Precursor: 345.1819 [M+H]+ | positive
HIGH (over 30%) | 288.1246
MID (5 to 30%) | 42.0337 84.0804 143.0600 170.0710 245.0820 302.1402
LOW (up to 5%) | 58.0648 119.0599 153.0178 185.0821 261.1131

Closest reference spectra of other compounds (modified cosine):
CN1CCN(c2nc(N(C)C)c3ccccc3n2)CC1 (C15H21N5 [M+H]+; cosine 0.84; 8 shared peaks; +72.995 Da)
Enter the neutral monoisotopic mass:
344.1749
Formula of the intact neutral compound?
C20H20N6
Can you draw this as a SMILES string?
CN1CCN(c2nc3ccccc3c3nc(-c4ccccc4)nn23)CC1
Instrument:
Orbitrap ID-X
Which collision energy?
NCE 60%
